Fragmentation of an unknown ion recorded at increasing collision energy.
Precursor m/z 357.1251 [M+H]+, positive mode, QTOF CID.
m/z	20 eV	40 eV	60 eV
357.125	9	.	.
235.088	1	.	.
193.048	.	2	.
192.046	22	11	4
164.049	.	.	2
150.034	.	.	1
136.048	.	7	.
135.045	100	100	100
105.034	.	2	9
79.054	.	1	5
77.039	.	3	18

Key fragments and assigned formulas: 192.046 C10H7FNO2+. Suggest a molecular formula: C19H17FN2O4. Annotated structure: CN(Cc1ccc2c(c1)OCO2)C(=O)c1cc2c(cc1F)NC(=O)CC2.
